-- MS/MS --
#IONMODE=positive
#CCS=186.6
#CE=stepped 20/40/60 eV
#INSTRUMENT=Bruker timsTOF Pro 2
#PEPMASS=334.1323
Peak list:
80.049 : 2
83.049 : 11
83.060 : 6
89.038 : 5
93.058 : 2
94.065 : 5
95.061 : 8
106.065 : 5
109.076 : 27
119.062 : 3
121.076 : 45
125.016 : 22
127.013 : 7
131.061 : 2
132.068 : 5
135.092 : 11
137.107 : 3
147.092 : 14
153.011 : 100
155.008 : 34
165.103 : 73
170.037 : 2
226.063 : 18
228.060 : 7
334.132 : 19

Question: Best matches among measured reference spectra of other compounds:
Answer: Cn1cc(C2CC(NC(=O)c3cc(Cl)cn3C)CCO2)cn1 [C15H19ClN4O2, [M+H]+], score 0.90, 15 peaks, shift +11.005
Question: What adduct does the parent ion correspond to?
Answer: [M+H]+
Question: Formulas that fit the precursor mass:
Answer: C17H20ClN3O2 (+1.9 ppm), C16H20N3O3P (+2.4 ppm), C10H25ClN3O5P (+9.0 ppm), C10H19N7O4S (+9.3 ppm), C8H21F2N7OS2 (+10.0 ppm); 59 CHNOPSFCl formulas within 10 ppm
Question: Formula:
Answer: C17H20ClN3O2
Question: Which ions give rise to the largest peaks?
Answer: 165.103 C9H13N2O+; 153.011 C8H6ClO+; 121.076 C7H9N2+
Question: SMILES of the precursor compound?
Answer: Cc1ccc(C(=O)NC2CCOC(c3ccnn3C)C2)c(Cl)c1
